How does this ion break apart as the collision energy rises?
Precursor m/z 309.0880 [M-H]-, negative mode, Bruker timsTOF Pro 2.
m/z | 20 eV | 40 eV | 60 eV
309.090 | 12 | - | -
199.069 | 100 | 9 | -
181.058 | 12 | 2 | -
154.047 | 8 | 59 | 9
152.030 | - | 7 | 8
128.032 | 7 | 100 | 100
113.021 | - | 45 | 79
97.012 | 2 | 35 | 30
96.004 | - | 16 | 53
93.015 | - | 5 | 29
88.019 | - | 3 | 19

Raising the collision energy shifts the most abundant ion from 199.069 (C9H9F2N2O-) to 128.032 (C6H4F2N-).
Q: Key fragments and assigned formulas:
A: 199.069 C9H9F2N2O-; 181.058 C9H7F2N2-; 154.047 C8H6F2N-; 128.032 C6H4F2N-; 113.021 C6H3F2-; 97.012 C5H5S-; 96.004 C5H4S-; 93.015 C6H2F-
Q: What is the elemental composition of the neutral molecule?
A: C15H16F2N2OS
Q: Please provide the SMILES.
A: N(CCc1cccs1)C(=O)C(C)Nc1ccc(F)c(F)c1
